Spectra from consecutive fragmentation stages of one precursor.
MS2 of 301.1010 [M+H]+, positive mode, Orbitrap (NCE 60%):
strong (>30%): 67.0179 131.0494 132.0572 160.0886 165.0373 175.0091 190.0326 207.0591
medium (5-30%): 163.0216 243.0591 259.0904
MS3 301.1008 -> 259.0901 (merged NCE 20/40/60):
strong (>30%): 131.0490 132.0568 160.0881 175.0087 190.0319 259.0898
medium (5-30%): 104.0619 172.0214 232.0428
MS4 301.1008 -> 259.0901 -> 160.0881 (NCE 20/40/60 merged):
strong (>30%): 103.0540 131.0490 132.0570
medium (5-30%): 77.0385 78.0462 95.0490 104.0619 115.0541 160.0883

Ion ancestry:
C16H17N2O2S+ -(C2H2O)-> C14H15N2OS+
1. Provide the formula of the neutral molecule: C16H16N2O2S
2. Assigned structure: CCOc1ccc(-c2c(C)sc3nc(=O)cc(C)n23)cc1
